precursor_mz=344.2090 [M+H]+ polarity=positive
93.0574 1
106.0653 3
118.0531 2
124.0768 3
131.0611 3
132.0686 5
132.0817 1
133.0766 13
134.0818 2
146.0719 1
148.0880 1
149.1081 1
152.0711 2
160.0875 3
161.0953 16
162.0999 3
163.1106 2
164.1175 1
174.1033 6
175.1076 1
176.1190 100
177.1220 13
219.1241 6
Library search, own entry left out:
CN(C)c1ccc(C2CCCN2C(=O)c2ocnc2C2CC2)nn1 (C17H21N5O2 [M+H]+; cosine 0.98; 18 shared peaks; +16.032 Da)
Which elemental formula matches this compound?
C18H25N5O2
Give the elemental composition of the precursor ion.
C18H26N5O2+
Which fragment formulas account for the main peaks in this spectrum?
176.1190 C10H14N3+; 174.1033 C10H12N3+; 133.0766 C8H9N2+
Suggested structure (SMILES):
CCCc1nc(C)c(C(=O)N2CCCC2c2ccc(N(C)C)nn2)o1
Instrument:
Bruker timsTOF Pro 2
Which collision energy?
40 eV
Collision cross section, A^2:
189.6
